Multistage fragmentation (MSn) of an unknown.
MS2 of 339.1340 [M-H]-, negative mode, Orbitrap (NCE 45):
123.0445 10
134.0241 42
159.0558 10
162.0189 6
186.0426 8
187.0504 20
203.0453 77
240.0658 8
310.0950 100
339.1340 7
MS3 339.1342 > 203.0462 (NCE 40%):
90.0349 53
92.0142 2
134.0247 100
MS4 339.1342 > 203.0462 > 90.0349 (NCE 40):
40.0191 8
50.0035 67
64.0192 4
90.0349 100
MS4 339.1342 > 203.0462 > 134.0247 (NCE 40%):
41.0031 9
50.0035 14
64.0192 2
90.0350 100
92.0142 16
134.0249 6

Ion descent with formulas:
C19H19N2O4- -(C9H12O)-> C10H7N2O3-
{"formula": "C19H20N2O4", "smiles": "CCOc1ccc(-c2n[nH]c(C)c2Oc2cccc(OC)c2)c(O)c1"}
